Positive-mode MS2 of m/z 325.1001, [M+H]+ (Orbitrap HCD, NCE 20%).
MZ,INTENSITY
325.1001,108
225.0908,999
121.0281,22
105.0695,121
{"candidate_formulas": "C18H16N2O2S (-1.3 ppm), C11H19ClFN4O2P (+3.1 ppm), C11H13FN8OS (+3.4 ppm), C19H17O3P (+4.0 ppm), C10H15ClF2N6O2 (+4.7 ppm); 36 CHNOPSFCl formulas within 5 ppm", "formula": "C18H16N2O2S", "smiles": "O=C(Nc1nccs1)c1ccc(OCCc2ccccc2)cc1"}
